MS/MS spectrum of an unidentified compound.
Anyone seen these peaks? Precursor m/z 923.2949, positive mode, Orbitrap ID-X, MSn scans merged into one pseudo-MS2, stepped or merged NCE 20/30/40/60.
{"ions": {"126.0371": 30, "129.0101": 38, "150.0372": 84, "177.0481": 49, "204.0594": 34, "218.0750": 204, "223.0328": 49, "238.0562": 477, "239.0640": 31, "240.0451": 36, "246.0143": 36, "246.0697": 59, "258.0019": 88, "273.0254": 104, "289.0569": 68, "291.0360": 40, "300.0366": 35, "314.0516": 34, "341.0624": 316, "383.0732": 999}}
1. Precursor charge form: [M+H]+
2. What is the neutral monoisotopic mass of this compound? 922.2875
3. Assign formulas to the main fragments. 177.0481 C9H9N2S+
4. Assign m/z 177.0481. C9H9N2S+
5. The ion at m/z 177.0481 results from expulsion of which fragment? C37H39ClN6O9
6. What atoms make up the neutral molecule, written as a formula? C46H47ClN8O9S
7. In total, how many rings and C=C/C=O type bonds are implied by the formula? 27
8. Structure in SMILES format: C(=O)(CC1N=C(c2ccc(Cl)cc2)c2c(sc(C)c2C)-n2c(C)nnc21)Nc1ccc(OCCOCCOCCOCCNc2cccc3c2C(=O)N(C2CCC(=O)NC2=O)C3=O)cc1
